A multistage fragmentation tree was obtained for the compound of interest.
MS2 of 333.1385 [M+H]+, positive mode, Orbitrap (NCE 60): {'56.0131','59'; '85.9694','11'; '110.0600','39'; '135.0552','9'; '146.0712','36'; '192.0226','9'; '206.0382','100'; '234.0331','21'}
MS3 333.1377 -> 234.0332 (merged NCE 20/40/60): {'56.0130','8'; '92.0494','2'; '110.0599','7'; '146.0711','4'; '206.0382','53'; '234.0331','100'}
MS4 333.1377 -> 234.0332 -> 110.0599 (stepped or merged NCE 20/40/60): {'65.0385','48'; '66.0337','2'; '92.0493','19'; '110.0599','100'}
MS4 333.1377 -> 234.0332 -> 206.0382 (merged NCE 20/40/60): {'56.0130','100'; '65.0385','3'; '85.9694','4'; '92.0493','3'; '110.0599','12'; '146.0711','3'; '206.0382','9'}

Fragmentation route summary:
C16H21N4O2S+ -(C6H13N)-> C10H8N3O2S+ -(C4N2OS)-> C6H8NO+
C16H21N4O2S+ -(C6H13N)-> C10H8N3O2S+ -(CO)-> C9H8N3OS+
Question: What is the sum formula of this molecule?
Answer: C16H20N4O2S
Question: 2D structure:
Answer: O=C(CSc1nc(=O)n2cccc(C)c2n1)NC1CCCCC1
